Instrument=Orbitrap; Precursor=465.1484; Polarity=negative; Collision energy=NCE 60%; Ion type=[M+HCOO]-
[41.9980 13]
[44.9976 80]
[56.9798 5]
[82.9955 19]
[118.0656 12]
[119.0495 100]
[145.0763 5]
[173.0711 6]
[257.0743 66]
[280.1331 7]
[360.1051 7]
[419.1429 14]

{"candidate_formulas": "C19H25ClN6OS (+0.7 ppm), C24H24N2O3S (-1.3 ppm), C25H25O4P (+2.7 ppm), C20H26ClN4O2P (+4.8 ppm), C17H31Cl2FO6 (+4.8 ppm); 92 CHNOPSFCl formulas within 5 ppm", "formula": "C24H24N2O3S", "diagnostic_ions": "41.9980 = cyanate", "groups": "amide, methoxy, benzene ring, thiophene", "smiles": "c1(CCC(=O)Nc2ccc3c(c2)CN(C(=O)c2cccs2)CC3)ccc(OC)cc1"}
